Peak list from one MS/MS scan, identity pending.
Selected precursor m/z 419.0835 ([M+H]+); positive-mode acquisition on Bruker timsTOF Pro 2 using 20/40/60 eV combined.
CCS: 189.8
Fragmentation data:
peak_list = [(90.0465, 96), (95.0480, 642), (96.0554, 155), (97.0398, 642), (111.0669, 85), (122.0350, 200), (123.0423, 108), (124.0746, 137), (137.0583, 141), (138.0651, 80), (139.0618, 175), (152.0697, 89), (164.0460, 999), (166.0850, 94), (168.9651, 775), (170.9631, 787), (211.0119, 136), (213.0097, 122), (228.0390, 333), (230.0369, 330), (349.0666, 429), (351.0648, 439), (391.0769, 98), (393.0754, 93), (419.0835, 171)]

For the [M+H]+ case the neutral comes to 419.0835 - 1.0073 = 418.0762 Da.
The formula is C17H19BrN6O2 (+2.2 ppm, RDBE 11).
Product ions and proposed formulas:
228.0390 C10H15BrN+, loss of C7H5N5O2
211.0119 C10H12Br+, loss of C7H8N6O2
139.0618 C5H7N4O+, loss of C12H13BrN2O
122.0350 C5H4N3O+, loss of C12H16BrN3O
111.0669 C4H7N4+, loss of C13H13BrN2O2
97.0398 C4H5N2O+, loss of C13H15BrN4O
Structural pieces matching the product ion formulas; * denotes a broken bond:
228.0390 *NCC(C)(C)c1cccc(Br)c1
211.0119 *CC(C)(C)c1cccc(Br)c1
139.0618 *CNC(=O)c1cn(C*)nn1
97.0398 *Cc1noc(C)n1
Taken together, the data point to O=C(NCC(C)(C)c1cccc(Br)c1)c1cn(Cc2noc(C)n2)nn1 (C17H19BrN6O2).
